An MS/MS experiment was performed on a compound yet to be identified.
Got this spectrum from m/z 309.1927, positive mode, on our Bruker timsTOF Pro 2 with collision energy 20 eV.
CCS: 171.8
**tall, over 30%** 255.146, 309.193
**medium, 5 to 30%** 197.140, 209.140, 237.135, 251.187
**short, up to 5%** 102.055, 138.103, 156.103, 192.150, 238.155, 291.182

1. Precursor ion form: [M+H]+
2. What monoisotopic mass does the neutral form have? 308.1848
3. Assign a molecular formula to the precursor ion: C15H25N4O3+
4. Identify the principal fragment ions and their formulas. 291.182 C15H23N4O2+; 255.146 C11H19N4O3+; 251.187 C13H23N4O+; 237.135 C11H17N4O2+; 209.140 C10H17N4O+; 197.140 C9H17N4O+; 156.103 C8H14NO2+; 138.103 C7H12N3+
5. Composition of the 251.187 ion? C13H23N4O+
6. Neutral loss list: H2O (water) to 291.182
7. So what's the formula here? C15H24N4O3
8. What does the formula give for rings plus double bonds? 6
9. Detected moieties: amide, morpholine
10. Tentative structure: C1COC(c2nc(CCC)n[nH]2)CN1C(=O)COCC1CC1
